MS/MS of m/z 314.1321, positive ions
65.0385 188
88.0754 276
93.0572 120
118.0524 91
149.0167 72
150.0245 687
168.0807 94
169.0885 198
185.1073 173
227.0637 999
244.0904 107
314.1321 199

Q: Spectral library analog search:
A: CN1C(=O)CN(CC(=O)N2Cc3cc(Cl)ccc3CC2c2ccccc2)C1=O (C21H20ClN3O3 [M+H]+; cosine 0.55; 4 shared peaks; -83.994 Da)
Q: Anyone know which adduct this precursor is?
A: [M+H]+
Q: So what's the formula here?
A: C17H19N3OS
Q: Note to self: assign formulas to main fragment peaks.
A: 227.0637 C13H11N2S+; 150.0245 C7H6N2S+; 88.0754 C4H10NO+
Q: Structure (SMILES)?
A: CC(C)C(=O)NC(=S)Nc1ccc(Nc2ccccc2)cc1
Q: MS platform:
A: Orbitrap ID-X, MSn scans merged into one pseudo-MS2
Q: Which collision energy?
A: NCE 15/20/30/40/60 merged
